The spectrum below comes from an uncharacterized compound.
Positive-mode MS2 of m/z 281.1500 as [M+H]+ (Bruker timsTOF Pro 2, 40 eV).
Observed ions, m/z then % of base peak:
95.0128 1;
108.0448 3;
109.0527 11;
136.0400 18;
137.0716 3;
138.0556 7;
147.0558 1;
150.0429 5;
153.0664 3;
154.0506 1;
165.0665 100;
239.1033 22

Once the [M+H]+ adduct is accounted for, M = 281.1500 - 1.0073 = 280.1427 Da.
Candidates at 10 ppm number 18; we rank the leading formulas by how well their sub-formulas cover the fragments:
C14H20N2O4 +1.5 ppm, 100%
C12H22F2N2OS +2.3 ppm, 20%
C9H21ClN6O2 +4.5 ppm, 13%
Peak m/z 165.0665 is consistent with C8H9N2O2+, a subformula of C14H20N2O4 but not of C12H22F2N2OS.
Result: C14H20N2O4 explains the most MS/MS signal at +1.5 ppm, RDBE 6.
Interpretation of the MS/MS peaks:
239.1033 C11H15N2O4+, loss of propene (C3H6)
165.0665 C8H9N2O2+, loss of C6H12O2
150.0429 C7H6N2O2+, loss of C7H15O2
138.0556 C7H8NO2+, loss of C7H13NO2
136.0400 C7H6NO2+, loss of C7H15NO2
109.0527 C6H7NO+, loss of C8H14NO3
108.0448 C6H6NO+, loss of C8H15NO3
Fragment-to-structure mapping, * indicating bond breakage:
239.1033 *OC(=O)C(C)CNC(=O)c1ccc(=O)n(C)c1
165.0665 *CNC(=O)c1ccc(=O)n(C)c1
150.0429 *NC(=O)c1ccc(=O)n(C)c1
138.0556 *C(=O)c1ccc(=O)n(C)c1
Match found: C14H20N2O4 / CC(C)OC(=O)C(C)CNC(=O)c1ccc(=O)n(C)c1
